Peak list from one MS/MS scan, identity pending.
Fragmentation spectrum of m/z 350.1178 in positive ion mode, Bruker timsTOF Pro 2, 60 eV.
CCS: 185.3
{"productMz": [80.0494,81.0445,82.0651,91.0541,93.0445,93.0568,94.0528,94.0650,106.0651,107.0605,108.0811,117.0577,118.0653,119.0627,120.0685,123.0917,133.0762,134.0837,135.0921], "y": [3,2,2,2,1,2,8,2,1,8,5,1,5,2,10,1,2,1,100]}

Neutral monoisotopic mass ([M+H]+): 350.1178 - 1.0073 = 349.1105 Da
Elemental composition C16H19N3O4S (+2.6 ppm, RDBE 9), picked from 88 formulas within 10 ppm.
Annotated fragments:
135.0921 C8H11N2+, loss of C8H9NO4S
120.0685 C7H8N2+, loss of C9H12NO4S
118.0653 C8H8N+, loss of C8H12N2O4S
107.0605 C6H7N2+, loss of C10H13NO4S
94.0528 C5H6N2+, loss of C11H14NO4S
Suggested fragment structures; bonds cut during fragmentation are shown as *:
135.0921 *Cc1cn2c(n1)CCCC2
120.0685 *c1cn2c(n1)CCCC2
Which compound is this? N-({5H,6H,7H,8H-imidazo[1,2-a]pyridin-2-yl}methyl)-2,3-dihydro-1,4-benzodioxine-6-sulfonamide, C16H19N3O4S, SMILES O=S(=O)(NCc1cn2c(n1)CCCC2)c1ccc2c(c1)OCCO2.
